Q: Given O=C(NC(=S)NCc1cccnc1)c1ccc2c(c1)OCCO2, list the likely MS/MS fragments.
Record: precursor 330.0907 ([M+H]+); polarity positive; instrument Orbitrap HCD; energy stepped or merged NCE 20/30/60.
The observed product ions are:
mz	Rel. Int.	label
93.057	82	C6H7N+
109.076	10	C6H9N2+
137.059	6	C8H9O2+
151.032	100	C7H7N2S+
163.039	9	C9H7O3+
180.065	11	C9H10NO3+
330.090	27	C16H16N3O3S+
